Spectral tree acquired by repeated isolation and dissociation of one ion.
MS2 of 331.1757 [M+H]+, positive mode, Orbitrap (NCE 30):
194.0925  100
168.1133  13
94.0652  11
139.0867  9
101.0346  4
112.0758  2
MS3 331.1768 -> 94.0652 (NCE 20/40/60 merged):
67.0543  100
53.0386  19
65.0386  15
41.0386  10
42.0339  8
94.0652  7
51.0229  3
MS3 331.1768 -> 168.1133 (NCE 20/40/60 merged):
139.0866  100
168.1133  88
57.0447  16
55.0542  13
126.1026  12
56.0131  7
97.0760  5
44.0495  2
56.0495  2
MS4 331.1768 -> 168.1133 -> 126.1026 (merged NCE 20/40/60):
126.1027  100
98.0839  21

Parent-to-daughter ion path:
C17H23N4O3+ -(C11H15N3O3)-> C6H8N+
C17H23N4O3+ -(C9H9NO2)-> C8H14N3O+ -(C2H2O)-> C6H12N3+
FORMULA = C17H22N4O3
SMILES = CCOc1ccc(NC(=O)N2CCCC(c3nnc(C)o3)C2)cc1
